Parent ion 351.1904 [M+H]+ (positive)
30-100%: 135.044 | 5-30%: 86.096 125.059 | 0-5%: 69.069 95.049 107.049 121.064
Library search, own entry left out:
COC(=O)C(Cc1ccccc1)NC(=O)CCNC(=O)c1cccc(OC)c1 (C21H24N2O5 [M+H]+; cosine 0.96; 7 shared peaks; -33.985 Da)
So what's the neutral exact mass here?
350.1842
Which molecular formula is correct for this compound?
C18H26N2O5
Annotate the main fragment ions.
135.044 C8H7O2+; 125.059 C7H9O2+; 121.064 C8H9O+; 107.049 C7H7O+; 95.049 C6H7O+; 86.096 C5H12N+
How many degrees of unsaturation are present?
7
SMILES:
COC(=O)C(CC(C)C)NC(=O)CCNC(=O)c1cccc(OC)c1
Instrument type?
Orbitrap ID-X
Which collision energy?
NCE 60
